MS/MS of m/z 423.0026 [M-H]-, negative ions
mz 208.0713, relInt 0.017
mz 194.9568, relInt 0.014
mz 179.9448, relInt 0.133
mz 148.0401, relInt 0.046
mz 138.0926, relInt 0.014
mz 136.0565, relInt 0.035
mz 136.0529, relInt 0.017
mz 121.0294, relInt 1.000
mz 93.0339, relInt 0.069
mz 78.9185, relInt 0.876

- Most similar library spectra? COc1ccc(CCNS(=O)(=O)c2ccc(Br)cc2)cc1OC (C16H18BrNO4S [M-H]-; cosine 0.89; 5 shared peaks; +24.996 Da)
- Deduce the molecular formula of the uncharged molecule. C17H17BrN2O4S
- Which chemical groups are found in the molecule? methoxy; nitrile; sulfonamide; benzene ring; aryl bromide
- Propose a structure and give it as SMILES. COc1ccc(CCNS(=O)(=O)c2cccc(Br)c2C#N)cc1OC
- Name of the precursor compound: 3-bromo-2-cyano-N-[2-(3,4-dimethoxyphenyl)ethyl]benzene-1-sulfonamide
- Instrument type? Bruker timsTOF Pro 2
- CE: 60 eV
- CCS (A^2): 198.6
